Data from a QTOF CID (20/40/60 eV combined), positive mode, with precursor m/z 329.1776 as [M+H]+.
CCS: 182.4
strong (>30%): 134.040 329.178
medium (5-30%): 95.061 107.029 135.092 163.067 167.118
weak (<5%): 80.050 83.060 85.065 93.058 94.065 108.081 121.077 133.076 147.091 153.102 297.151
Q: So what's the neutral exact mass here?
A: 328.1699
Q: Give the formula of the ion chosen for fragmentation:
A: C18H22FN4O+
Q: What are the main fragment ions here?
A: 167.118 C9H15N2O+; 163.067 C9H8FN2+; 135.092 C8H11N2+; 134.040 C8H5FN+; 107.029 C7H4F+
Q: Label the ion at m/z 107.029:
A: C7H4F+
Q: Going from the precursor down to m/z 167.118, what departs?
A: C9H7FN2
Q: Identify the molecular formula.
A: C18H21FN4O
Q: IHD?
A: 10
Q: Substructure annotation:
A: methoxy; tertiary amine; nitrile; benzene ring; pyrrolidine; pyrazole; aryl fluoride
Q: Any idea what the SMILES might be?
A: COCC1CN(Cc2cc(C#N)ccc2F)CC1c1cnn(C)c1
